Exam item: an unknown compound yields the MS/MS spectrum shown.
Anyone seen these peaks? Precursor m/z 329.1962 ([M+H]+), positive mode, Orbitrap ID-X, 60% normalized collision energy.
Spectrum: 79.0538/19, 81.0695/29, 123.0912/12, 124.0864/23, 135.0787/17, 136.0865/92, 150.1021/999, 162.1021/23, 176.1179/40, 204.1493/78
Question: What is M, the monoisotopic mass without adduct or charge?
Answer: 328.1899
Question: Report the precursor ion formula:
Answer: C18H25N4O2+
Question: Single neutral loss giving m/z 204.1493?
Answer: C6H7NO2
Question: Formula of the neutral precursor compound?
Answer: C18H24N4O2
Question: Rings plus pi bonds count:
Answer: 9
Question: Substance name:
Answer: 5-ethyl-2-(3-{[(6-methoxypyridin-2-yl)oxy]methyl}piperidin-1-yl)pyrimidine
Question: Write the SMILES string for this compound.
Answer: CCc1cnc(N2CCCC(COc3cccc(OC)n3)C2)nc1
